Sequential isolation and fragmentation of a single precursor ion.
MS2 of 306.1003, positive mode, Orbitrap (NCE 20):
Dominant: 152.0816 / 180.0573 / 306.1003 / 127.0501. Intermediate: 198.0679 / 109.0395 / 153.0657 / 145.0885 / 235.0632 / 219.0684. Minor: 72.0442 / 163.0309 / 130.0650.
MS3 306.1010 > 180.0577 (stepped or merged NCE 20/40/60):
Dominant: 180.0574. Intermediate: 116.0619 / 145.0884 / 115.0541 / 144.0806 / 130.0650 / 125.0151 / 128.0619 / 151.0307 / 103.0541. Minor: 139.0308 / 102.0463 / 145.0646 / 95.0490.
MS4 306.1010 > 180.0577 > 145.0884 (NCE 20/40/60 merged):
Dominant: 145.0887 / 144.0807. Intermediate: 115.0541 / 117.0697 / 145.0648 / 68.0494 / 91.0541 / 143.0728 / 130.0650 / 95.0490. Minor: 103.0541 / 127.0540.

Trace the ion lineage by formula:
C15H17ClN3O2+ -(C5H6N2O2)-> C10H11ClN+ -(Cl)-> C10H11N+
Q: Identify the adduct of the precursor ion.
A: [M+H]+
Q: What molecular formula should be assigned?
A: C15H16ClN3O2
Q: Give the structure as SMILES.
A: Cc1cc(C(=O)N2CCOC(c3ccc(Cl)cc3)C2)n[nH]1
